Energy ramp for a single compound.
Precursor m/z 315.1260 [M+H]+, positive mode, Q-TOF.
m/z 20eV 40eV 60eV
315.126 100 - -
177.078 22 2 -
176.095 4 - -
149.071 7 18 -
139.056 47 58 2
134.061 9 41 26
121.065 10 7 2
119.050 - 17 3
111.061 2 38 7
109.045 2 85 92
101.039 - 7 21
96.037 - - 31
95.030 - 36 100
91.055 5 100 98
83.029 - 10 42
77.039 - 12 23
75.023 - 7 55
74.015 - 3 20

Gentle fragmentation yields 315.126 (C16H16FN4O2+) as the main ion, while stronger fragmentation makes 95.030 (C6H4F+) the main ion.
Question: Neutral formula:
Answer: C16H15FN4O2
Question: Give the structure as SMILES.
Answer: COc1cccc(-c2nnn(CCOc3ccccc3F)n2)c1
Question: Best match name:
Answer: 2-[2-(2-fluorophenoxy)ethyl]-5-(3-methoxyphenyl)-2H-1,2,3,4-tetrazole
